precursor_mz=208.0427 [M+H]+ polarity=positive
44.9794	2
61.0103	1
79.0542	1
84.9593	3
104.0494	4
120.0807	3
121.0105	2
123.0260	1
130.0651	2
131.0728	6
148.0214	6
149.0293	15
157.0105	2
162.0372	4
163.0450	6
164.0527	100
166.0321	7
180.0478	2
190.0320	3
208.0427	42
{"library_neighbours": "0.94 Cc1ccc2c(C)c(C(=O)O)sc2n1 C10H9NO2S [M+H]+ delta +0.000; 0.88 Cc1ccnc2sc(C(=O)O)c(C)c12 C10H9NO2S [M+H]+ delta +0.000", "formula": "C10H9NO2S", "rdbe": "7", "smiles": "Cc1cc(C)c2cc(C(=O)O)sc2n1", "instrument": "Orbitrap ID-X", "collision_energy": "NCE 45%"}
